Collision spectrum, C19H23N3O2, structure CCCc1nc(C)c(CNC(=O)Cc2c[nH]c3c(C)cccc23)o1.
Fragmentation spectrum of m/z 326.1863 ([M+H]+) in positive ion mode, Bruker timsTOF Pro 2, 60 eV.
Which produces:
TALL (over 30%): 144.0812 [C10H10N+]
MEDIUM (5 to 30%): 143.0735 [C10H9N+]	96.0450 [C5H6NO+]	115.0548 [C9H7+]	68.0503 [C4H6N+]	142.0655 [C10H8N+]	85.0767 [C4H9N2+]	91.0549
SHORT (up to 5%): 129.0588 [C9H7N+]	128.0500 [C9H6N+]	117.0704	154.0659 [C11H8N+]
CCS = 174.5
